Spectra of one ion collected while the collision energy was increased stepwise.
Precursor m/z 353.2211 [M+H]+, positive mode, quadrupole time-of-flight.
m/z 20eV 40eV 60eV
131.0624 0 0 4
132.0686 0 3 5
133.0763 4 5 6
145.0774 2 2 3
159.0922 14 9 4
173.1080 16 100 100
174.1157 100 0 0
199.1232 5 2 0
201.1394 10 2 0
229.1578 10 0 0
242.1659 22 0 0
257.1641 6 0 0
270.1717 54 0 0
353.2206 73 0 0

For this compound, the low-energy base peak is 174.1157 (C11H14N2+) and the high-energy base peak is 173.1080 (C11H13N2+).
Identify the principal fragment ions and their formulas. 270.1717 C15H20N5+, 174.1157 C11H14N2+, 173.1080 C11H13N2+, 159.0922 C10H11N2+
Which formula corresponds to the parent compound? C18H24N8
Annotated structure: CC1CN(Cc2cnnn2C)c2ccccc2N(Cc2cnnn2C)C1
Identity: 3-methyl-1,5-bis[(1-methyl-1H-1,2,3-triazol-5-yl)methyl]-2,3,4,5-tetrahydro-1H-1,5-benzodiazepine
